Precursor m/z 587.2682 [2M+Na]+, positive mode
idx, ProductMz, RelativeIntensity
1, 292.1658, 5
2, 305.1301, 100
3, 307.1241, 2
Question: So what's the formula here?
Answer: C14H22N2O2S
Question: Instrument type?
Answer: Bruker timsTOF Pro 2
Question: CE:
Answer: 20 eV
Question: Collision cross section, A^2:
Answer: 238.5
